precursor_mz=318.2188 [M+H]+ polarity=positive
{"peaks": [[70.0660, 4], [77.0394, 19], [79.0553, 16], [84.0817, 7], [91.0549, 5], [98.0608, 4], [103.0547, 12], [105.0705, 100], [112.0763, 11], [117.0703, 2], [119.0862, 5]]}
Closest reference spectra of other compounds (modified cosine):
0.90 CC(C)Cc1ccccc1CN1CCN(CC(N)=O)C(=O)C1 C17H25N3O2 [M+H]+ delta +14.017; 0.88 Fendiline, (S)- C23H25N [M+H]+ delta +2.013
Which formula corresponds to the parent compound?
C18H27N3O2
Assigned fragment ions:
105.0705 C8H9+, 79.0553 C6H7+, 77.0394 C6H5+
Unsaturation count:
7
Which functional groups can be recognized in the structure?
lactam, urea, benzene ring
SMILES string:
CC(C)Cc1ccccc1CNC(=O)NC1CCC(=O)N(C)C1
Instrument:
Bruker timsTOF Pro 2
Which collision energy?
60 eV
